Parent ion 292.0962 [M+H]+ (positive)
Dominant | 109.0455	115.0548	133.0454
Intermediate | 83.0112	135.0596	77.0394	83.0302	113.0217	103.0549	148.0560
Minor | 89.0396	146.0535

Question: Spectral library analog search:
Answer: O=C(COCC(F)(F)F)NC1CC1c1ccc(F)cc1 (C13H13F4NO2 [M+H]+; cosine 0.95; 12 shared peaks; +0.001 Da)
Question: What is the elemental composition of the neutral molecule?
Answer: C13H13F4NO2
Question: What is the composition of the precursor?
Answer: C13H14F4NO2+
Question: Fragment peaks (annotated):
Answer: 135.0596 C9H8F+, 113.0217 C3H4F3O+, 83.0302 C2H5F2O+, 83.0112 C2H2F3+, 77.0394 C3H6FO+
Question: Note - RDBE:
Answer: 6
Question: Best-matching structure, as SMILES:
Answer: O=C(COCC(F)(F)F)NC1CC1c1cccc(F)c1
Question: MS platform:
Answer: Bruker timsTOF Pro 2
Question: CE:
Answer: 60 eV
Question: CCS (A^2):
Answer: 161.9
